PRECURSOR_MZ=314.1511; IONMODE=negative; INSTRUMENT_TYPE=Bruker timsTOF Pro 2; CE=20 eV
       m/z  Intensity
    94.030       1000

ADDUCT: [M-H]-
CANDIDATE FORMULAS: C17H21N3O3 (+0.3 ppm), C15H23F2N3S (+1.0 ppm), C9H25N5O5S (+2.3 ppm), C11H26ClN3O5 (+7.2 ppm), C12H27FNO5P (-8.6 ppm); 34 CHNOPSFCl formulas within 10 ppm
FORMULA: C17H21N3O3
FRAGMENTS: 94.030 C5H4NO-
GROUPS: amide, methoxy, pyridine, pyrrolidine
SMILES: COC1CC(COc2cccnc2)N(C(=O)c2cc[nH]c2C)C1
NAME: 3-{[(2S,4R)-4-methoxy-1-(2-methyl-1H-pyrrole-3-carbonyl)pyrrolidin-2-yl]methoxy}pyridine
